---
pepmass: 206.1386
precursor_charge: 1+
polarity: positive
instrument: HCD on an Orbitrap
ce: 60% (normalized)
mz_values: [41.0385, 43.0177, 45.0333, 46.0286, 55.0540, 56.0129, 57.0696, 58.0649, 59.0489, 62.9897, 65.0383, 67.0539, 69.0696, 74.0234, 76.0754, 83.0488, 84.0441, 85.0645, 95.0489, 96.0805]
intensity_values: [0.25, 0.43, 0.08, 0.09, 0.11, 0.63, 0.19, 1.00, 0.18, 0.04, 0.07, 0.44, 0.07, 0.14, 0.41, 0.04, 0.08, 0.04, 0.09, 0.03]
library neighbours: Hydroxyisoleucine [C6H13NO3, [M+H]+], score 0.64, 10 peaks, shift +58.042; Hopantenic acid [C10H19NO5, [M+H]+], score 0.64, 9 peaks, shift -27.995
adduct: [M+H]+
candidate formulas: C9H19NO4 (-0.4 ppm)
formula: C9H19NO4
class: Fatty amides
smiles: CC(C)(CO)C(O)C(=O)NCCCO
